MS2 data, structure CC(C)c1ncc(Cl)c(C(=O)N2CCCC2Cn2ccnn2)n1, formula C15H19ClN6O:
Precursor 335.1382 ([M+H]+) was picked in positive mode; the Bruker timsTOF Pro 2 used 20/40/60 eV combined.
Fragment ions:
# small peaks [up to 5%]
335.139
# mid-size peaks [5 to 30%]
85.980 / 112.990 / 155.037 / 238.111
# big peaks [over 30%]
266.106
